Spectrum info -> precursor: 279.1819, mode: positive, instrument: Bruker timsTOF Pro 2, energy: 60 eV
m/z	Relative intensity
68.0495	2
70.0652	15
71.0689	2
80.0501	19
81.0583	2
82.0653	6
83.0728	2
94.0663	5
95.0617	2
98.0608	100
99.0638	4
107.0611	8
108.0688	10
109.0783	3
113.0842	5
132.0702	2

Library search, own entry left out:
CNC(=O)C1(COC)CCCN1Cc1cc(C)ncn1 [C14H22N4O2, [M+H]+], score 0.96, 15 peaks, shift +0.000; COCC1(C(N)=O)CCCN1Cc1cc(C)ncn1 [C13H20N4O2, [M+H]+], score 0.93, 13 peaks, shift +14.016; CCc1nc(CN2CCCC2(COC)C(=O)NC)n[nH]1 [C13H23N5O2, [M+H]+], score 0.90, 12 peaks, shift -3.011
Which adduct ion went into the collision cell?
[M+H]+
MolecularFormula:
C14H22N4O2
Main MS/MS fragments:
108.0688 C6H8N2+; 107.0611 C6H7N2+; 98.0608 C5H8NO+; 80.0501 C5H6N+; 70.0652 C4H8N+
Suggested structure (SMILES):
CNC(=O)C1(COC)CCCN1Cc1ncc(C)cn1
